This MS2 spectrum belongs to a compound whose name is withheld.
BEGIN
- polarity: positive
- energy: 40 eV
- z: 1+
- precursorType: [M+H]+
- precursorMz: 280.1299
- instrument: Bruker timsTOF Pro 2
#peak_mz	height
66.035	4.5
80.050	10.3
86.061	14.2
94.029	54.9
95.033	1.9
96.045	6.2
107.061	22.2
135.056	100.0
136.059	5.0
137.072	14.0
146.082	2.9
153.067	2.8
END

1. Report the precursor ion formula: C13H18N3O4+
2. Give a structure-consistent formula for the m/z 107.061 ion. C6H7N2+
3. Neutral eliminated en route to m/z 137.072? C6H9NO3
4. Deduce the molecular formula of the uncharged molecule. C13H17N3O4
5. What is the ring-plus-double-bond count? 7
6. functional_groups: carboxylic acid; amide; morpholine; pyrimidine
7. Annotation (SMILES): Cc1ncc(C(=O)N2CCOCC2CC(=O)O)c(C)n1
